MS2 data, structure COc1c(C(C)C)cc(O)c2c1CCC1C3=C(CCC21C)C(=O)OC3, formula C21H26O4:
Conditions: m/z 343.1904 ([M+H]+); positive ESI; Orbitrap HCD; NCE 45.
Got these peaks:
M/Z	Relative intensity
137.0590	19.1
163.0751	58.7
177.0910	26.2
205.1221	65.0
213.0909	19.3
239.1055	17.2
240.1145	32.2
243.1380	27.9
255.1379	100.0
257.1527	26.8
282.0886	42.8
297.1855	34.4
